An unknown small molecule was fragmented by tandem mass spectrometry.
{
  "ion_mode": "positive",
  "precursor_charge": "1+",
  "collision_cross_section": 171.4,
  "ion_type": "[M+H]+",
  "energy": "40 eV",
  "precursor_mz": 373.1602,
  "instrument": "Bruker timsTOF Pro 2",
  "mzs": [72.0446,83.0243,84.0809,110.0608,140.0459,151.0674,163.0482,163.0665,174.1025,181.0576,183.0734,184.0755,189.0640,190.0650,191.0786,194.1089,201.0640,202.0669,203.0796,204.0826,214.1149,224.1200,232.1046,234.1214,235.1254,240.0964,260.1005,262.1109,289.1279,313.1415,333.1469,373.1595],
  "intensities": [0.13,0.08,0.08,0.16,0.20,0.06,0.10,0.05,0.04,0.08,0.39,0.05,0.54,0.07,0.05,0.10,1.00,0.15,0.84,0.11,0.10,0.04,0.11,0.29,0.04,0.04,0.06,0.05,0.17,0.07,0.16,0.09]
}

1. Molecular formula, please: C15H19F3N6O2
2. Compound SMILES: c12nc(C(F)(F)F)cn1CC(CN(C)C(=O)NCc1nc(C)no1)CC2
